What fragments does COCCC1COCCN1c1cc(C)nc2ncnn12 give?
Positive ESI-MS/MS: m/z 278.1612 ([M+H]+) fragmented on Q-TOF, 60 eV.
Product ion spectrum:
STRONG, above 30% of base peak:
109.051
MEDIUM, 5-30%:
148.075, 122.059, 108.051, 107.060, 82.040
WEAK, below 5%:
176.093, 162.078, 135.067, 134.071, 134.059, 121.051, 93.045, 92.050, 81.046, 80.050, 69.033, 67.029, 66.035
